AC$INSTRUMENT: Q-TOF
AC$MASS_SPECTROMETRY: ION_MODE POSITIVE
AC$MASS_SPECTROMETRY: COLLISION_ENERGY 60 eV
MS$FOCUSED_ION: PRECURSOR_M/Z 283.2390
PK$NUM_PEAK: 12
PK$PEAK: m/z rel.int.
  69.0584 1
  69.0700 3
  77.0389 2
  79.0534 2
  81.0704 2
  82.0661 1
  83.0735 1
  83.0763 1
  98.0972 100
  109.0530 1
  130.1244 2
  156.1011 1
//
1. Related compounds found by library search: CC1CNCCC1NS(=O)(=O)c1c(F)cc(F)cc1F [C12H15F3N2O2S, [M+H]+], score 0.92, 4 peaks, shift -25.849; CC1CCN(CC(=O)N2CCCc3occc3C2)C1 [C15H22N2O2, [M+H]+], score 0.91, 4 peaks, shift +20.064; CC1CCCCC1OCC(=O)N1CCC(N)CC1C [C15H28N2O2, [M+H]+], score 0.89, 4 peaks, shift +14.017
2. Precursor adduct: [M+H]+
3. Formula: C16H30N2O2
4. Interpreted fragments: 98.0972 C6H12N+
5. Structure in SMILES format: COCC1CCN(C(=O)NC2CCCCC2(C)C)CC1
